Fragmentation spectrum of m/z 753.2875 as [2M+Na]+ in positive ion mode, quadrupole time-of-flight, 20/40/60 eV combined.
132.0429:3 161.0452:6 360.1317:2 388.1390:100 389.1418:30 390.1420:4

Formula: C19H19N5O3
Fragments: 388.1390 C19H19N5NaO3+
Smiles: CC(NC(=O)c1ccoc1)C(=O)N1CC(n2cc(-c3ccccc3)nn2)C1
Name: N-{1-oxo-1-[3-(4-phenyl-1H-1,2,3-triazol-1-yl)azetidin-1-yl]propan-2-yl}furan-3-carboxamide
